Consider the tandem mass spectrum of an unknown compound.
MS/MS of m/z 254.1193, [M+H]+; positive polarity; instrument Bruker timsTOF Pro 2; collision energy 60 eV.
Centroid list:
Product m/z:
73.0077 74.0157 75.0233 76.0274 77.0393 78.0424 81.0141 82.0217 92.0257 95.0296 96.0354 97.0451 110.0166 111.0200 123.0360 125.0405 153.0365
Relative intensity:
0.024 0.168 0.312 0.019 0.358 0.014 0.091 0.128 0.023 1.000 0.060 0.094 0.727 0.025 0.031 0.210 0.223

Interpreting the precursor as [M+H]+ gives M = 254.1193 - 1.0073, i.e. 253.1120 Da.
Within 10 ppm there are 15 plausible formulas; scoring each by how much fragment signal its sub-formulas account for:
C13H16FNO3 +2.4 ppm, 97%
C16H15NO2 +6.9 ppm, 52%
C11H13F2N5 -7.4 ppm, 92%
C6H13F2N7O2 +8.5 ppm, 52%
Top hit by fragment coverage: C13H16FNO3 [+2.4 ppm, RDBE 6]
Key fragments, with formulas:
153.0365 C8H6FO2+, loss of C5H11NO
125.0405 C7H6FO+, loss of C6H11NO2
110.0166 C6H3FO+, loss of C7H14NO2
95.0296 C6H4F+, loss of C7H13NO3
75.0233 C6H3+, loss of C7H14FNO3
Substructure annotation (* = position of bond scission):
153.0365 *C(=O)c1ccc(OC)c(F)c1
125.0405 *c1ccc(OC)c(F)c1
110.0166 *Oc1ccc(*)cc1F
95.0296 *c1ccc(*)c(F)c1
What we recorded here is 3-fluoro-4-methoxy-N-[(oxolan-2-yl)methyl]benzamide, with formula C13H16FNO3 and SMILES COc1ccc(C(=O)NCC2CCCO2)cc1F.
